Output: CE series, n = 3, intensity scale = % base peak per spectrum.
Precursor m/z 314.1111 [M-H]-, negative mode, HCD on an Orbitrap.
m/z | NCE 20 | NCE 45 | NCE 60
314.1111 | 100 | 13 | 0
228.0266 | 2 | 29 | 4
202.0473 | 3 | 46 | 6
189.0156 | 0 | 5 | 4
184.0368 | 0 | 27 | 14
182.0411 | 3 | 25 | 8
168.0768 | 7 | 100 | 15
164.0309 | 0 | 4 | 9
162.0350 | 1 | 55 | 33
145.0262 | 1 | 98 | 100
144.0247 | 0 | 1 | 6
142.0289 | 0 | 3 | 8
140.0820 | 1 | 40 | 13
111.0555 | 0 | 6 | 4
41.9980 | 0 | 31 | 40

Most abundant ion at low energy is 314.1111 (C14H15F3N3O2-); at high energy it is 145.0262 (C7H4F3-).
Give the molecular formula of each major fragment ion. 184.0368 C9H5F3N-; 145.0262 C7H4F3-; 140.0820 C6H10N3O-; 41.9980 CNO-. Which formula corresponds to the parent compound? C14H16F3N3O2. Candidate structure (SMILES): O=C(CNC(=O)c1cccc(C(F)(F)F)c1)NC1CCNC1.
